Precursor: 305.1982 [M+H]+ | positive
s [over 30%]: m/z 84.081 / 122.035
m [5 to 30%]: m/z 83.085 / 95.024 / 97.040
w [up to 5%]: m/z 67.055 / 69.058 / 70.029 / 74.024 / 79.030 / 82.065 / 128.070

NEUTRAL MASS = 304.1899
FORMULA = C16H24N4O2
PRECURSOR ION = C16H25N4O2+
DIAGNOSTIC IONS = 84.081 = tetrahydropyridinium (piperidine type)
SMILES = O=C(Nc1ccncn1)N1CCC(OCC2CCCC2)CC1
INSTRUMENT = Bruker timsTOF Pro 2
COLLISION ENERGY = 60 eV
CCS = 186.6
